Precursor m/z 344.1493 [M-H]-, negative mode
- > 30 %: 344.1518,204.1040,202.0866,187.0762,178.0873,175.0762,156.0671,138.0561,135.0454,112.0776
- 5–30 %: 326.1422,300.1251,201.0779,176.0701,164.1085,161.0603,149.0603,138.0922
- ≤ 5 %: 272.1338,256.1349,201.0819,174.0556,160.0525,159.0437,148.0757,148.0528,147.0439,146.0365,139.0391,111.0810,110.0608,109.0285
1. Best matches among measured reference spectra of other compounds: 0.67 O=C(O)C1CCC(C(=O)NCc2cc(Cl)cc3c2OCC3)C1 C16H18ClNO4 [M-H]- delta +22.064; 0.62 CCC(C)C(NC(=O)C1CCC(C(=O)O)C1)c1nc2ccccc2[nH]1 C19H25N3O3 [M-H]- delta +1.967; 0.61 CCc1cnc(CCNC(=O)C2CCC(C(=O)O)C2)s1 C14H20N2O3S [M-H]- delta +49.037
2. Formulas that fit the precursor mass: C19H23NO5 (-3.0 ppm), C20H27NS2 (-5.5 ppm), C12H25F2N3O4S (+9.3 ppm); 51 CHNOPSFCl formulas within 10 ppm
3. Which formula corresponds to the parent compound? C19H23NO5
4. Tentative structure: C1CCN(C(=O)C2CCC(C(=O)O)C2)C1c1cccc2c1OCCO2
5. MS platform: Bruker timsTOF Pro 2
6. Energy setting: 40 eV
7. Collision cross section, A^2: 179.8
